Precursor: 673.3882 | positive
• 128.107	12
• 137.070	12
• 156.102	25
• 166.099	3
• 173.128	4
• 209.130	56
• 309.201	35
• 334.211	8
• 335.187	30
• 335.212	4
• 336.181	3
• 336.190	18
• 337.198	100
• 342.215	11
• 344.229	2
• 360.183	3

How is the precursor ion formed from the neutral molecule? [2M+H]+. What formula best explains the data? C15H24N6O3. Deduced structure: CC1(C)CN(C(=O)Cn2cc(CN3CCNC(=O)C3)nn2)CCO1. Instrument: Bruker timsTOF Pro 2. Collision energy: 40 eV. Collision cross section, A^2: 252.0.
